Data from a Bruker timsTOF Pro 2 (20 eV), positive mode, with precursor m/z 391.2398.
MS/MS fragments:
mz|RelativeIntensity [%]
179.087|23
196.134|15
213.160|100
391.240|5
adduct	[M+H]+
formula	C22H31FN2O3
fragments	213.160 C11H21N2O2+, 179.087 C11H12FO+
groups	amide, benzene ring, piperidine, aryl fluoride
smiles	CC(C)(C)C(=O)N1CCCC(C(=O)NC2(c3ccc(F)cc3)CCOCC2)C1
